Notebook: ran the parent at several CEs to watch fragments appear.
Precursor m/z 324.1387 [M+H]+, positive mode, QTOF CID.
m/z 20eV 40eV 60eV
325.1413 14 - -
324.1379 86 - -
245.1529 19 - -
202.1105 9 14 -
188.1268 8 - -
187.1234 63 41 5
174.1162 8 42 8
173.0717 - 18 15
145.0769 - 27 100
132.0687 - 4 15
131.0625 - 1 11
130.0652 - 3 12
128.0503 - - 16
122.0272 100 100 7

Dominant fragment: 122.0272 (C3H8NO2S+) at low energy, 145.0769 (C9H9N2+) at high energy.
Fragments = 245.1529 C14H19N3O+, 202.1105 C12H14N2O+, 187.1234 C12H15N2+, 174.1162 C11H14N2+, 173.0717 C10H9N2O+, 145.0769 C9H9N2+, 132.0687 C8H8N2+, 130.0652 C9H8N+
Formula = C15H21N3O3S
Smiles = CCCn1ccc2ccc(NC(=O)CN(C)S(C)(=O)=O)cc21
